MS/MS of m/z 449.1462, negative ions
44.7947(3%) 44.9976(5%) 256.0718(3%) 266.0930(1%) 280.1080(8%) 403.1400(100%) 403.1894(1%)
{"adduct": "[M+HCOO]-", "formula": "C22H20N4O4", "rdbe": "15", "smiles": "O=C(Cn1c(=O)n(CCc2ccccc2)c(=O)c2ncccc21)NCc1ccco1", "instrument": "Orbitrap ID-X", "collision_energy": "15% (normalized)"}
